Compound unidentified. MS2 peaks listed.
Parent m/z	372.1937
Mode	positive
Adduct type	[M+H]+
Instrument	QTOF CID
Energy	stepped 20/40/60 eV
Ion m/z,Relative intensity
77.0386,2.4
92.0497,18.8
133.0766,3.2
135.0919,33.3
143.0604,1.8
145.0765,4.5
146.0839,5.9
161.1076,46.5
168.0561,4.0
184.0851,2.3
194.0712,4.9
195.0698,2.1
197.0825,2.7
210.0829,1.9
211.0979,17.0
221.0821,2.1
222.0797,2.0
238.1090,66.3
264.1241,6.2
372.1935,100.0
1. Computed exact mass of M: 371.1858
2. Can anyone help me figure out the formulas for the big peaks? 264.1241 C15H14N5+; 238.1090 C13H12N5+; 161.1076 C10H13N2+; 135.0919 C8H11N2+; 92.0497 C6H6N+
3. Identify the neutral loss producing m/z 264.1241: C6H8N2
4. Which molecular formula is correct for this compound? C21H21N7
5. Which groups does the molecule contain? aniline nitrogen; benzene ring; pyridine; piperazine; pyrazole; pyrimidine
6. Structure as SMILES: Cc1ccnc(N2CCN(c3ncnc4c3cnn4-c3ccccc3)CC2)c1
